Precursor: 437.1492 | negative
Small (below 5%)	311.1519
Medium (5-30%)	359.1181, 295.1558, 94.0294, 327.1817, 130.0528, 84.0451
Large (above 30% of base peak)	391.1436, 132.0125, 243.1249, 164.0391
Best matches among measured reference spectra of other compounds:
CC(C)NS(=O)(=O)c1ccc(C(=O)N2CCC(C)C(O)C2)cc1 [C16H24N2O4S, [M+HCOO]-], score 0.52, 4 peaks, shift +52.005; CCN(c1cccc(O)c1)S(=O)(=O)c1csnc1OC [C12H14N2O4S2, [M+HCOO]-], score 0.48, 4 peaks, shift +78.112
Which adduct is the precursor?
[M+HCOO]-
Neutral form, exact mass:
392.1518
Empirical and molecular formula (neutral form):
C18H24N4O4S
Precursor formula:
C19H25N4O6S-
Annotation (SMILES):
COC1CS(=O)(=O)CC1NC(=O)Nc1cnn(-c2ccccc2)c1C(C)C
Give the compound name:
3-(4-methoxy-1,1-dioxo-1lambda6-thiolan-3-yl)-1-[1-phenyl-5-(propan-2-yl)-1H-pyrazol-4-yl]urea
Instrument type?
Bruker timsTOF Pro 2
CE:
20/40/60 eV combined
CCS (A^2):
207.9
